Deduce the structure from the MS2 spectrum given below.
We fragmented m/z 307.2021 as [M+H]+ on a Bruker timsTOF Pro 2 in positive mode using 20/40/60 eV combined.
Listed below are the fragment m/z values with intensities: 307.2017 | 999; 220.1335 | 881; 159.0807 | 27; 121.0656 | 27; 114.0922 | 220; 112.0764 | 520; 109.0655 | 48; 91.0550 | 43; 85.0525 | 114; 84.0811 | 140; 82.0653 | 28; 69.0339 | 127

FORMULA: C17H26N2O3
SMILES: Cc1ccccc1OCCCC(=O)NCCN1CCOCC1
